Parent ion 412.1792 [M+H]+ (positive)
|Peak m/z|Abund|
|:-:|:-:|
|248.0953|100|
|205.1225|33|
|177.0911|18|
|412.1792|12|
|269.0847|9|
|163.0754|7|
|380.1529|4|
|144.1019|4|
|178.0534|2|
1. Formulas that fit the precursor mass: C20H29NO6S (+0.9 ppm), C14H27F5N3O3P (+2.2 ppm), C20H30Cl2F3N (+2.9 ppm); 55 CHNOPSFCl formulas within 5 ppm
2. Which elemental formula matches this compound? C20H29NO6S
3. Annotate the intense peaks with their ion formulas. 248.0953 C10H18NO4S+, 205.1225 C13H17O2+, 177.0911 C11H13O2+
4. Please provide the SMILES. COC(=O)C1CCN(S(=O)(=O)CCCOc2cccc3c2OC(C)(C)C3)CC1
5. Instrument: Orbitrap ID-X
6. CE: 20% (normalized)
